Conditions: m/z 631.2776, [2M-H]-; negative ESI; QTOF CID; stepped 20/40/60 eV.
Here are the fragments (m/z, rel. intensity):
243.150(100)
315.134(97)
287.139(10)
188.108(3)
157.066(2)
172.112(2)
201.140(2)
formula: C17H20N2O4
fragments: 315.134 C17H19N2O4-; 287.139 C16H19N2O3-; 243.150 C15H19N2O-
name: 2-{4-[2-(2,3-dihydro-1H-inden-5-yl)acetyl]piperazin-1-yl}-2-oxoacetic acid
smiles: O=C(O)C(=O)N1CCN(C(=O)Cc2ccc3c(c2)CCC3)CC1
